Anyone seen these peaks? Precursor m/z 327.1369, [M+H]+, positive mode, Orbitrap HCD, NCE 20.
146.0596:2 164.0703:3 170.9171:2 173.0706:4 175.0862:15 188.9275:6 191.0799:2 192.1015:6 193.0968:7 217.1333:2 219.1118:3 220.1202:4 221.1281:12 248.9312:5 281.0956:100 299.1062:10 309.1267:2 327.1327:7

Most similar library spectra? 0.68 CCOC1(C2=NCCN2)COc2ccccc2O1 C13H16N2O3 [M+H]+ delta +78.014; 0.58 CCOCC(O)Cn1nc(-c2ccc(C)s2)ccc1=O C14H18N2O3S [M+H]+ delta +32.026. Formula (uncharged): C15H22N2O4S. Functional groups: sulfonamide, carbamate, benzene ring. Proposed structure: c1c(NC(=O)OCC)ccc2c1CN(S(=O)(=O)CCC)CC2.
